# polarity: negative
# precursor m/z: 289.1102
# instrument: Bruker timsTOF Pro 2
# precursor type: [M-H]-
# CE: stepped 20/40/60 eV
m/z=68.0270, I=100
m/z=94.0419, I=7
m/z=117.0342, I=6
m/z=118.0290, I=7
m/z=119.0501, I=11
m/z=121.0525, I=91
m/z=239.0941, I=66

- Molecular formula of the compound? C14H15FN4O2
- Molecule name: N-[3-(2-fluorophenyl)oxetan-3-yl]-2-(1H-1,2,4-triazol-1-yl)propanamide
- Structural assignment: C1OCC1(NC(=O)C(C)n1cncn1)c1ccccc1F
